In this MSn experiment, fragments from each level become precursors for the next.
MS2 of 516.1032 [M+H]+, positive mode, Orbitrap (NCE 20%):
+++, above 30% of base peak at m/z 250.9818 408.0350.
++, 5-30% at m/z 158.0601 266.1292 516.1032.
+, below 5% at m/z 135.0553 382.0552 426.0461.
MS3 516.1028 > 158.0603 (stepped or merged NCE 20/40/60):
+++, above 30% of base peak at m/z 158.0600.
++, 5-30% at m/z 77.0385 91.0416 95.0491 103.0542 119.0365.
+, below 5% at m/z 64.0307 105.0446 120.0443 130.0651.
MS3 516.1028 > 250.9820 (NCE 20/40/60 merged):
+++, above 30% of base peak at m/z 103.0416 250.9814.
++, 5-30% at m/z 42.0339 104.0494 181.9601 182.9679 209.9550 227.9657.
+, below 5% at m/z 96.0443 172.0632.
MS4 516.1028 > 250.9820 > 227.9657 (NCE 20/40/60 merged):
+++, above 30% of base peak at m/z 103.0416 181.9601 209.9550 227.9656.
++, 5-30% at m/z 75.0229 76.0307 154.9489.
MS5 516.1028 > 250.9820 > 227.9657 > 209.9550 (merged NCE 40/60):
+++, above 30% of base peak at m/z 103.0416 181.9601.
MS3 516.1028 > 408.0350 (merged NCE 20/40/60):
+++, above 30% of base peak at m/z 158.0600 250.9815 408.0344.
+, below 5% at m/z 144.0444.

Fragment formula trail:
C26H23BrN5O2+ -(C16H15BrN4O)-> C10H8NO+
C26H23BrN5O2+ -(C16H15N3O)-> C10H8BrN2O+
C26H23BrN5O2+ -(C6H8N2)-> C20H15BrN3O2+
Formula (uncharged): C26H22BrN5O2. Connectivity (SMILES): C#CCN(Cc1cc2c(=O)nc(C)[nH]c2cc1Br)c1ccc(C(=O)NCc2cccnc2)cc1.
